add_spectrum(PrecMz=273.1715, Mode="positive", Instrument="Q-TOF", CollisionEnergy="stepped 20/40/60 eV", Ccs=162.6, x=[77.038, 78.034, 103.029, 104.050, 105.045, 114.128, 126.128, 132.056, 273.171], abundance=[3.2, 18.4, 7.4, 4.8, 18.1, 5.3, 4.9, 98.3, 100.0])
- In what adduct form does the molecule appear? [M+H]+
- Which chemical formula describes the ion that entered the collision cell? C15H21N4O+
- Which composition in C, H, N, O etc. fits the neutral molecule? C15H20N4O
- Determine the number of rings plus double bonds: 8
- Which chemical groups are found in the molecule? amide; pyridine; pyrazole; long alkyl chain
- What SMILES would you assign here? O=C(Cn1ncc2cccnc21)N1CCCCCCC1
